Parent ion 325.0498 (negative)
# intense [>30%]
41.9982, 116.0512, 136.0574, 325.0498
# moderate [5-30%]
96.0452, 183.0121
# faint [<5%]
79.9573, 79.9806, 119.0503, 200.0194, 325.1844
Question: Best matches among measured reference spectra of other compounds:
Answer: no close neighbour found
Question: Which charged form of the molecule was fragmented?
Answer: [M-H]-
Question: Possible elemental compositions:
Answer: C11H16F2N2O3S2 (+0.1 ppm), C13H15Cl2F3N2 (+2.0 ppm), C15H19O2PS2 (+2.0 ppm), C10H15FN2O7S (-4.1 ppm); 52 CHNOPSFCl formulas within 5 ppm
Question: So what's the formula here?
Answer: C11H16F2N2O3S2
Question: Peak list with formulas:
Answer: 136.0574 C5H8F2NO-; 116.0512 C5H7FNO-; 41.9982 CNO-
Question: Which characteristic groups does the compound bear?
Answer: amide, sulfonamide, thiazole
Question: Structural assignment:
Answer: Cc1ncsc1CCS(=O)(=O)NC(=O)C(C)C(C)(F)F
Question: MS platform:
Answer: Orbitrap ID-X, MSn scans merged into one pseudo-MS2
Question: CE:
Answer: stepped or merged NCE 20/30/40/45/60
